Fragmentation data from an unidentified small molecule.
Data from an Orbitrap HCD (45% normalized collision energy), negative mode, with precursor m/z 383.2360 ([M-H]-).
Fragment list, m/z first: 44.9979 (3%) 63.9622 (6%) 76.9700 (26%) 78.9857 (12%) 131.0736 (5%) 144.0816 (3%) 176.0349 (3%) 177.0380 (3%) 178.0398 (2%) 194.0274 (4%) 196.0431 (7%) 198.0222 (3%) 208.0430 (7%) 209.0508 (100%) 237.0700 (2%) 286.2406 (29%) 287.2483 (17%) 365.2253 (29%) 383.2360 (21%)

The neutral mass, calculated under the [M-H]- assumption, is 383.2360 + 1.0073 = 384.2433 Da.
Got 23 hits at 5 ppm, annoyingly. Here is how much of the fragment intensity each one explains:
C13H33FN8O2S +0.4 ppm, 59%
C14H37N6O2PS -0.9 ppm, 69%
C20H36N2O3S -3.6 ppm, 96%
The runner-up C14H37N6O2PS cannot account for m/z 287.2483, which C20H36N2O3S explains as C19H31N2-.
The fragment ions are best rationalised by C20H36N2O3S (delta -3.6 ppm, RDBE 4).
The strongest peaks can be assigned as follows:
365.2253 C20H33N2O2S-, loss of water (H2O)
287.2483 C19H31N2-, loss of CH4O3S
209.0508 C10H11NO2S-, loss of C10H24NO
78.9857 CH3O2S-, loss of C19H32N2O
76.9700 CHO2S-, loss of C19H34N2O
Give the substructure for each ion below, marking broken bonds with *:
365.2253 *C(CCCN(CC)CCCCCCC)c1ccc(NS(C)(=O)=O)cc1
287.2483 *Nc1ccc(C(*)CCCN(CC)CCCCCCC)cc1
209.0508 *CCC(*)c1ccc(NS(C)(=O)=O)cc1
78.9857 *S(C)(=O)=O
Chemotaxonomic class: Benzenoids > Benzene and substituted derivatives > Phenylbutylamines
Identification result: Ibutilide (C20H36N2O3S) with SMILES CCCCCCCN(CC)CCCC(O)c1ccc(NS(C)(=O)=O)cc1.
